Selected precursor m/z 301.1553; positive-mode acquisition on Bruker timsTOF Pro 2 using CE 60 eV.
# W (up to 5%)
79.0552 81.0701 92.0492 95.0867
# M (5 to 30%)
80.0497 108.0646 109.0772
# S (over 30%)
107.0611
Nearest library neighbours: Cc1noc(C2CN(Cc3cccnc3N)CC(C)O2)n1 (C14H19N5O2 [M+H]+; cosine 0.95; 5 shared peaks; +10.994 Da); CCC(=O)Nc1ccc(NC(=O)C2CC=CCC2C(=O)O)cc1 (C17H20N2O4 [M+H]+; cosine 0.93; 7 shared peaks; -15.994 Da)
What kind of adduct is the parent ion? [M+H-H2O]+
What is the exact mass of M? 318.1580
Which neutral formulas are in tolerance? C14H23FN2O5 (-1.6 ppm), C17H22N2O4 (+2.0 ppm), C20H21F3 (-3.0 ppm), C11H23N6O3P (+5.2 ppm), C17H25ClF2O (+7.5 ppm); 33 CHNOPSFCl formulas within 10 ppm
Proposed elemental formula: C17H22N2O4
Precursor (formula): C17H21N2O3+
Identify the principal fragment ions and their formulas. 109.0772 C6H9N2+; 107.0611 C6H7N2+; 92.0492 C6H6N+; 81.0701 C6H9+
Which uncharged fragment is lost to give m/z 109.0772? C11H12O3
Structure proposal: CC(=O)Nc1ccc(NC(=O)CC2(C(=O)O)CCCCC2)cc1
So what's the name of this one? 1-{[(4-acetamidophenyl)carbamoyl]methyl}cyclohexane-1-carboxylic acid
